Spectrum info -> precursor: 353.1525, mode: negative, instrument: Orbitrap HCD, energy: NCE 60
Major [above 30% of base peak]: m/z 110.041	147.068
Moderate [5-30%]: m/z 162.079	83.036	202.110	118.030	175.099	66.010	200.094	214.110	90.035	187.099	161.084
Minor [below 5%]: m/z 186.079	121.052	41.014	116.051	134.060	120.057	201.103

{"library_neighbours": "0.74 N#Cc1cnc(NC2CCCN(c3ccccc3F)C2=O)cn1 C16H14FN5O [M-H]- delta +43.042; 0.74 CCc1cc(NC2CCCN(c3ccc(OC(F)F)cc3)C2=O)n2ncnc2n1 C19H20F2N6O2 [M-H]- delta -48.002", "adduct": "[M-H]-", "candidate_formulas": "C17H29ClF2OS (+0.6 ppm), C18H19FN6O (-1.9 ppm), C13H28ClN4O3P (+2.9 ppm), C13H22N8O2S (+3.2 ppm), C15H28F2N2OS2 (-3.8 ppm); 30 CHNOPSFCl formulas within 5 ppm", "formula": "C18H19FN6O", "fragments": "202.110 C10H12N5-; 162.079 C7H8N5-; 147.068 C7H7N4-; 118.030 C7H4NO-; 110.041 C6H5FN-", "rdbe": "12", "groups": "lactam; benzene ring; pyrimidine; aryl fluoride", "smiles": "CCc1cc(NC2CCCN(c3ccccc3F)C2=O)n2ncnc2n1"}
